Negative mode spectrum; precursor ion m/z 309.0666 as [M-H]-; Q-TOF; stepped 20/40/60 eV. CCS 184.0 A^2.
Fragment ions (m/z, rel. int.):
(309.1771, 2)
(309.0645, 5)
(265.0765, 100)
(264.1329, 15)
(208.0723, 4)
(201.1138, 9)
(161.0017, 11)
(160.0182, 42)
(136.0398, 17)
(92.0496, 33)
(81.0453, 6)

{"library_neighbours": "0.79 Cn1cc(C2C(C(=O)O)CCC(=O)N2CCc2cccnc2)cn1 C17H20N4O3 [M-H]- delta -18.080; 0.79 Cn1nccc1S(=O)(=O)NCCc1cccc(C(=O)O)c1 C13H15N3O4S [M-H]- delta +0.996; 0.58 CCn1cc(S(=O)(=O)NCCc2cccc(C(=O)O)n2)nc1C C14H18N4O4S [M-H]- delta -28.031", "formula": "C12H14N4O4S", "precursor_ion": "C12H13N4O4S-", "fragments": "265.0765 C11H13N4O2S-; 160.0182 C4H6N3O2S-; 92.0496 C6H6N-", "neutral_losses": "CO2 (carbon dioxide) to 265.0765", "smiles": "Cn1cnc(S(=O)(=O)NCCc2cccc(C(=O)O)n2)c1"}
